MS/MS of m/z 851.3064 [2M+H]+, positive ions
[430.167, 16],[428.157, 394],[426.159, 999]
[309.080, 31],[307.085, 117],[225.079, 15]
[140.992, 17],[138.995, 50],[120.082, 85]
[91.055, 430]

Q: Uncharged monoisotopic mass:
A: 425.1506
Q: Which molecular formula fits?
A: C23H24ClN3O3
Q: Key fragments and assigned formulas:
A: 307.085 C15H16ClN2O3+, 120.082 C8H10N+, 91.055 C7H7+
Q: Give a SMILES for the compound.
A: O=C1CC(C(=O)N2CCN(C(=O)c3ccccc3Cl)CC2)CN1Cc1ccccc1
Q: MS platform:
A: Bruker timsTOF Pro 2
Q: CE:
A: 20/40/60 eV combined
Q: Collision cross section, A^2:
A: 286.4
